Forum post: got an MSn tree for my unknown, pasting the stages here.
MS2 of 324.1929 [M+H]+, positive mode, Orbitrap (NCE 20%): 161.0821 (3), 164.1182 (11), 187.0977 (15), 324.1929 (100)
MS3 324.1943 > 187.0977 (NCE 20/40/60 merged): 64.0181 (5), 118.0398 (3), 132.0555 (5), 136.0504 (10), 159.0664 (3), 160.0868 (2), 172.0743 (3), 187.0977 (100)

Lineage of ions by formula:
C17H22N7+ -(C7H11N3)-> C10H11N4+
formula: C17H21N7
smiles: CCc1c(C)ncnc1N1CCN(c2nccn3nccc23)CC1
